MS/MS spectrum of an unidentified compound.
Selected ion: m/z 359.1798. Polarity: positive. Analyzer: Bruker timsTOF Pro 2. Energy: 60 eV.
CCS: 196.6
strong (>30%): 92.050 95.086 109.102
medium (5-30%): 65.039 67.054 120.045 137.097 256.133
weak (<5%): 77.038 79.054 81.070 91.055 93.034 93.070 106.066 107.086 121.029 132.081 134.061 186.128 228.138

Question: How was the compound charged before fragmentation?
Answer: [M+H]+
Question: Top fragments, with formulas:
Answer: 109.102 C8H13+, 95.086 C7H11+, 92.050 C6H6N+
Question: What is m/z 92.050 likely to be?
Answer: C6H6N+
Question: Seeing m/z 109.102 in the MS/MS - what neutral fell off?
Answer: C12H14N2O2S
Question: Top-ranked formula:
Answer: C20H26N2O2S
Question: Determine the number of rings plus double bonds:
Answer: 9
Question: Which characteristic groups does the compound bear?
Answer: amide, thioether, benzene ring
Question: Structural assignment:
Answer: O=C(CC1CC2CCC1C2)Nc1cccc(C(=O)N2CCSCC2)c1
